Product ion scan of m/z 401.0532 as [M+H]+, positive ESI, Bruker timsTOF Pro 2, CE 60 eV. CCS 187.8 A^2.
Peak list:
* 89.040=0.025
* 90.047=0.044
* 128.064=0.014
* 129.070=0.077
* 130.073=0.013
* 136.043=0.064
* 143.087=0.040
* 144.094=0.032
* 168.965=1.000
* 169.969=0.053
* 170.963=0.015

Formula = C16H21BrN2O3S
Smiles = O=C(NC1CCS(=O)(=O)C1)NC(c1ccc(Br)cc1)C1CCC1
